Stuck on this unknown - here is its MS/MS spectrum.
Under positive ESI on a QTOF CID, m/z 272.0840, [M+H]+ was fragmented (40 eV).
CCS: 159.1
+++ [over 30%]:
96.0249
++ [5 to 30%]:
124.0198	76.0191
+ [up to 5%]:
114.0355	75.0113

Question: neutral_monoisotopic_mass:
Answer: 271.0757
Question: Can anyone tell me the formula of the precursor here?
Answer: C14H11FN3O2+
Question: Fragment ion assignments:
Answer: 96.0249 C5H3FN+
Question: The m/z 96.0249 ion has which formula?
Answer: C5H3FN+
Question: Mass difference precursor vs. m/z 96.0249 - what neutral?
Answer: C9H8N2O2
Question: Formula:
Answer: C14H10FN3O2
Question: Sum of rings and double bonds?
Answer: 11
Question: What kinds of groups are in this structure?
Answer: methoxy, benzene ring, pyridine, aryl fluoride
Question: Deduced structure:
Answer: o1nc(-c2ccc(OC)cc2)nc1-c1ccc(F)cn1
